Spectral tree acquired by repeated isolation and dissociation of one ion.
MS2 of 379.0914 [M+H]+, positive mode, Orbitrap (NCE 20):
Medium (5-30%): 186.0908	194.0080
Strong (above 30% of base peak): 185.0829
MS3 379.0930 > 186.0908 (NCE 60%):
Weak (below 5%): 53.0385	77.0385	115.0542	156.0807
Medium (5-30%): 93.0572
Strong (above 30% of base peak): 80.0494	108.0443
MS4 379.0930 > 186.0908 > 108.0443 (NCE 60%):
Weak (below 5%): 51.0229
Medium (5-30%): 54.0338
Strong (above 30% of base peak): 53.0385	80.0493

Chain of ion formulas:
C20H15N2O6+ -(C8H3NO5)-> C12H12NO+ -(C6H6)-> C6H6NO+
formula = C20H14N2O6
smiles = c1(C(=O)O)c(C(=O)Nc2ccc(Oc3ccccc3)cc2)cccc1[N+](=O)[O-]
